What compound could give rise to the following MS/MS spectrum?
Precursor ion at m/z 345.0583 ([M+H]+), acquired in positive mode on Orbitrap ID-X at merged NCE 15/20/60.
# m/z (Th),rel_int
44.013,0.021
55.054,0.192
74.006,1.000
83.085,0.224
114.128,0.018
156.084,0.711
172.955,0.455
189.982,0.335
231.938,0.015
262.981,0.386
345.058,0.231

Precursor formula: C15H19Cl2N2OS+. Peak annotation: 262.981 C9H9Cl2N2OS+; 189.982 C7H6Cl2NO+; 172.955 C7H3Cl2O+; 156.084 C8H14NS+; 74.006 C2H4NS+. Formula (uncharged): C15H18Cl2N2OS. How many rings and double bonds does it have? 7. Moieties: amide, benzene ring, aryl chloride. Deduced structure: CN(C(=S)NC(=O)c1ccc(Cl)cc1Cl)C1CCCCC1.
